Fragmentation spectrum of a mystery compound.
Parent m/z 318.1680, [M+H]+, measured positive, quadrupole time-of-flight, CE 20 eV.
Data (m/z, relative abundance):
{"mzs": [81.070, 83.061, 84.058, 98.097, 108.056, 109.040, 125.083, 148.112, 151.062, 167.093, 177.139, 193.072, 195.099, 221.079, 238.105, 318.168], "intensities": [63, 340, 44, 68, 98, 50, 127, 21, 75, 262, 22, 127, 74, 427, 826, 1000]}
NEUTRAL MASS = 317.1600
PRECURSOR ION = C14H20N7O2+
FRAGMENTS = 238.105 C8H12N7O2+; 221.079 C8H9N6O2+; 195.099 C7H11N6O+; 151.062 C6H7N4O+; 109.040 C5H5N2O+; 98.097 C6H12N+; 83.061 C4H7N2+; 81.070 C6H9+
FORMULA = C14H19N7O2
RDBE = 9
GROUPS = urea
SMILES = Cc1nc(Cn2nnc(NC(=O)NC3CC=CCC3)c2C)no1
NAME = 1-(cyclohex-3-en-1-yl)-3-{5-methyl-1-[(5-methyl-1,2,4-oxadiazol-3-yl)methyl]-1H-1,2,3-triazol-4-yl}urea
